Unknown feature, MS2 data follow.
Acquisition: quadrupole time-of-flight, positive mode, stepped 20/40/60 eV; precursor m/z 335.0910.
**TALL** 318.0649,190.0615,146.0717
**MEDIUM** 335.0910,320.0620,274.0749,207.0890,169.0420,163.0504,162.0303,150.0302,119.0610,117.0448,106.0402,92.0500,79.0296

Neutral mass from [M+H]+: 335.0910 - 1.0073 = 334.0837 Da.
Searched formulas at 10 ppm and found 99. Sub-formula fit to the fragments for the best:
C10H12F2N6O5 0.0 ppm, 94%
C15H15ClN4O3 +1.4 ppm, 94%
C11H16FN4O5P -1.5 ppm, 94%
C14H15N4O4P +1.9 ppm, 94%
C13H11FN6O4 +3.4 ppm, 94%
Both C15H15ClN4O3 and C10H12F2N6O5 annotate the same product ions, yet the formula is C15H15ClN4O3 (+1.4 ppm, RDBE 10).
My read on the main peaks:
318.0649 C15H13ClN3O3+, loss of ammonia (H3N)
190.0615 C9H8N3O2+, loss of C6H8ClNO
146.0717 C8H8N3+, loss of C7H8ClNO3
106.0402 C5H4N3+, loss of C10H12ClNO3
79.0296 C4H3N2+, loss of C11H13ClN2O3
Substructures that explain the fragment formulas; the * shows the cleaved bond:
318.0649 *C(=O)c1nccnc1C(=O)NCC(C)Oc1ccc(Cl)cc1
190.0615 *C(=O)c1nccnc1C(=O)NCC(*)C
79.0296 *c1nccnc1*
Everything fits CC(CNC(=O)c1nccnc1C(N)=O)Oc1ccc(Cl)cc1, a C15H15ClN4O3 molecule.
